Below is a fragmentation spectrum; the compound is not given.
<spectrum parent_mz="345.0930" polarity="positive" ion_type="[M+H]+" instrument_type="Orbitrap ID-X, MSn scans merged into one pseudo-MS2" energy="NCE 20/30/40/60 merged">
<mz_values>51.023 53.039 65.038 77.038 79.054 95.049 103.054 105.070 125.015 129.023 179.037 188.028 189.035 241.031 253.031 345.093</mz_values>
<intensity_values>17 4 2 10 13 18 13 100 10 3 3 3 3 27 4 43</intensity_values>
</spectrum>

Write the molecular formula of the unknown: C17H17ClN4S
Structure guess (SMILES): Cc1ccccc1CSc1nnc(Cc2ccc(Cl)cc2)n1N
